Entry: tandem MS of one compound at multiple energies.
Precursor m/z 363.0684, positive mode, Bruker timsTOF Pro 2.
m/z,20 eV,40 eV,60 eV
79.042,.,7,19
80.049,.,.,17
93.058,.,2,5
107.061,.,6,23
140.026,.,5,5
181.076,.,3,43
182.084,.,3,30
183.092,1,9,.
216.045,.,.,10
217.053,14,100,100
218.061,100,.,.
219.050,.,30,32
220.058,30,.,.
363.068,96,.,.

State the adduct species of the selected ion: [M+H]+. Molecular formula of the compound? C16H15ClN4O2S. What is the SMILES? Cn1cc(S(=O)(=O)N(Cc2cccnc2)c2ccc(Cl)cc2)cn1.
